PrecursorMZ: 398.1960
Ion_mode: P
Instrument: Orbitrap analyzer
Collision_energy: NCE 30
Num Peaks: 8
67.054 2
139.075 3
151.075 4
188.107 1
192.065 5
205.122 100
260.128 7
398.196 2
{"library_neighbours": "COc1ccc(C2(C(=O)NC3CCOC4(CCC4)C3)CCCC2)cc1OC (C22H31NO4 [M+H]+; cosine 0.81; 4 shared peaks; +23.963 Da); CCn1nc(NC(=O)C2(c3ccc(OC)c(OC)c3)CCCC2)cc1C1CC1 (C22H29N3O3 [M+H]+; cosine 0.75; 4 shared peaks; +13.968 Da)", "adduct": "[M+H]+", "formula": "C23H27NO5", "smiles": "CCOC(=O)c1ccc(NC(=O)C2(c3ccc(OC)c(OC)c3)CCCC2)cc1"}
